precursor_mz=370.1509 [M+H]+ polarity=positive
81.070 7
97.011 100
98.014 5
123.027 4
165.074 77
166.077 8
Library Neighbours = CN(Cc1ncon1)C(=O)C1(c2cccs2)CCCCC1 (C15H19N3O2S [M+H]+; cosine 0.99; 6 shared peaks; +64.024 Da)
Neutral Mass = 369.1432
Formula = C18H27NO3S2
Precursor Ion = C18H28NO3S2+
Smiles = C1CCCCC1(C(=O)N1CCC(C)(C)S(=O)(=O)CC1)c1cccs1
Name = 7,7-dimethyl-4-[1-(thiophen-2-yl)cyclohexanecarbonyl]-1lambda6,4-thiazepane-1,1-dione
Instrument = Bruker timsTOF Pro 2
Collision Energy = 40 eV
Ccs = 181.8
